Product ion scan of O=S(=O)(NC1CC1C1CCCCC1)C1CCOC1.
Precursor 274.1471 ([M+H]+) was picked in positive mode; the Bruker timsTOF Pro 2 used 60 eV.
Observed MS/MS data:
up to 5%: [70.0644 [C4H8N+], 94.0659 [C6H8N+], 199.0253]
5 to 30%: [80.0511 [C5H6N+], 91.0554 [C7H7+], 77.0383 [C6H5+], 69.0330 [C4H5O+]]
over 30%: [81.0700 [C6H9+], 96.0817 [C6H10N+], 79.0543 [C6H7+]]
